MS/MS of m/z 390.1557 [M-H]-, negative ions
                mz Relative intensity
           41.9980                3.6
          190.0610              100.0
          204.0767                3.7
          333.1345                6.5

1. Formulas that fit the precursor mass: C15H32Cl2FN3OS (+0.7 ppm), C19H23F2N5S (-3.2 ppm), C21H21N5O3 (-3.7 ppm); 49 CHNOPSFCl formulas within 5 ppm
2. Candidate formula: C21H21N5O3
3. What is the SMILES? n1c(C)cc(C(=O)NCCc2c[nH]c3ccccc23)c2c(=O)n(C)c(=O)n(C)c12
4. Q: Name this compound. N-[2-(1H-INDOL-3-YL)ETHYL]-1,3,7-TRIMETHYL-2,4-DIOXO-1H,2H,3H,4H-PYRIDO[2,3-D]PYRIMIDINE-5-CARBOXAMIDE
5. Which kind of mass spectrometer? Orbitrap ID-X
6. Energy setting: NCE 30
